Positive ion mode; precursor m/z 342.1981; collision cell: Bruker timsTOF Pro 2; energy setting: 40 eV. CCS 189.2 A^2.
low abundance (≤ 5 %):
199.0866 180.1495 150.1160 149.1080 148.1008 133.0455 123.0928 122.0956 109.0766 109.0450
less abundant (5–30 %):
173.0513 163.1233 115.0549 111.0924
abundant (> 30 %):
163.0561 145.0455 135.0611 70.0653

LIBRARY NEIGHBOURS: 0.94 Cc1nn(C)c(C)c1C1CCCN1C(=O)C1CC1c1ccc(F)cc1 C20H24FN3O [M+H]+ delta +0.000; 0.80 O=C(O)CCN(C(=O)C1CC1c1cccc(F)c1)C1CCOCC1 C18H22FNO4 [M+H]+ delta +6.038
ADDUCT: [M+H]+
FORMULA: C20H24FN3O
PRECURSOR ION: C20H25FN3O+
SMILES: Cc1nn(C)c(C)c1C1CCCN1C(=O)C1CC1c1cccc(F)c1
